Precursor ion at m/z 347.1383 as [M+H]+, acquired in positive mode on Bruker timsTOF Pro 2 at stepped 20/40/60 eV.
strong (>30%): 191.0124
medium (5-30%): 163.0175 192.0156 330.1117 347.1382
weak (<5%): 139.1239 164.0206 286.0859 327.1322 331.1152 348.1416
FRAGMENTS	330.1117 C16H16F4NO2+
FORMULA	C16H18F4N2O2
GROUPS	amide; benzene ring; trifluoromethyl; aryl fluoride
SMILES	NC(=O)CC1CCCN(C(=O)c2ccc(F)cc2C(F)(F)F)CC1
